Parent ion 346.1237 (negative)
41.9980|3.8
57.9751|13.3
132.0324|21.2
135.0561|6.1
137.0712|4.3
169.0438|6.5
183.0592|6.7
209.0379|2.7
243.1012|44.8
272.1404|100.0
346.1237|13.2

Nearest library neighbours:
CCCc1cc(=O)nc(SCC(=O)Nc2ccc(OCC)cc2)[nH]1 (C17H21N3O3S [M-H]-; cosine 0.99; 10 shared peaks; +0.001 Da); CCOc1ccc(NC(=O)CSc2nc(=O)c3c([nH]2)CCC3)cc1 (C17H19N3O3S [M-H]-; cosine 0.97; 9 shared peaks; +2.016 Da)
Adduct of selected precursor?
[M-H]-
Formulas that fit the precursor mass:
C10H21N9OS2 (-0.2 ppm), C17H21N3O3S (+1.8 ppm), C20H17F4N (+3.6 ppm), C10H15F6N7 (+4.8 ppm); 36 CHNOPSFCl formulas within 5 ppm
MolecularFormula:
C17H21N3O3S
Predicted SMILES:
CC(=O)c1cccc(S(=O)(=O)N2CCCC(c3ccn(C)n3)C2)c1
Instrument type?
Orbitrap ID-X
CE:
stepped or merged NCE 20/30/60
